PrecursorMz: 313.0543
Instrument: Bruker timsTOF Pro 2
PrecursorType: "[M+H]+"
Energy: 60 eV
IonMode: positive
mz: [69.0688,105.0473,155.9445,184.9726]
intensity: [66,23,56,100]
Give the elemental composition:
C13H17BrN2O2
Annotated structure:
CC(=O)N(CC1CCOCC1)c1ccc(Br)cn1
Putative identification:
N-(5-bromopyridin-2-yl)-N-[(oxan-4-yl)methyl]acetamide
